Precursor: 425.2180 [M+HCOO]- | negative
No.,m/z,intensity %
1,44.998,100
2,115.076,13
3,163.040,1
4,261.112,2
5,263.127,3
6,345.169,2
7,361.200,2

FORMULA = C21H32O6
PRECURSOR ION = C22H33O8-
CLASS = Organoheterocyclic compounds > Naphthofurans
GROUPS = ester, lactone, alcohol
SMILES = C(CCC)CC(=O)OC1C=C2C(=O)OCC2(O)C2(C)CCC(O)C(C)(C)C12
INSTRUMENT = Orbitrap ID-X
COLLISION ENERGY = NCE 30%
